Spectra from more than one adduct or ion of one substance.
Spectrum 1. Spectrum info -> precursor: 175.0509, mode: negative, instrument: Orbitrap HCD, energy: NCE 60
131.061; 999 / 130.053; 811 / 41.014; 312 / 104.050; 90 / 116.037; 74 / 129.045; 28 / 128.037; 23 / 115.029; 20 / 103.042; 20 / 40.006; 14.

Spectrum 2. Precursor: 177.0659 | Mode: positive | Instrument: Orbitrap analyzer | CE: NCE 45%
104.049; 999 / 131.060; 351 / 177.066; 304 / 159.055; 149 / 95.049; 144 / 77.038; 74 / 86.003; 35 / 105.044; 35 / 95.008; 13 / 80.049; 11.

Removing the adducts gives 176.0582 from 175.0509 as [M-H]-; 176.0586 from 177.0659 as [M+H]+.
formula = C9H8N2O2
fragments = from the [M-H]- precursor, 131.061 C8H7N2-; 130.053 C8H6N2-; 116.037 C7H4N2-
smiles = Cc1cc(C(=O)O)c2[nH]ncc2c1
